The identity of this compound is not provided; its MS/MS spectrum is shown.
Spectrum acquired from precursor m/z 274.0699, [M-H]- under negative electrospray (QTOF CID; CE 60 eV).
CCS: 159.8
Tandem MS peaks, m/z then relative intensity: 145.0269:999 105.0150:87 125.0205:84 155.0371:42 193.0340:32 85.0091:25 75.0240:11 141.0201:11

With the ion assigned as [M-H]-, the free molecule has mass 274.0699 + 1.0073 = 275.0772.
Mass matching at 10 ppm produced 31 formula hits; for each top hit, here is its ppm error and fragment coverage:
C12H12F3NO3 +0.9 ppm, 96%
C8H11F2N7S +2.6 ppm, 96%
C10H9F4N5 -8.1 ppm, 96%
Fragment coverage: C12H12F3NO3 equals C10H9F4N5. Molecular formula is C12H12F3NO3 (+0.9 ppm, RDBE 6).
My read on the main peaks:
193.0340 C10H5F2NO-, loss of C2H6FO2
145.0269 C7H4F3-, loss of C5H7NO3
125.0205 C7H3F2-, loss of C5H8FNO3
105.0150 C7H2F-, loss of C5H9F2NO3
Final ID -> CC(C(=O)O)N(C)C(=O)c1ccc(C(F)(F)F)cc1 | C12H12F3NO3
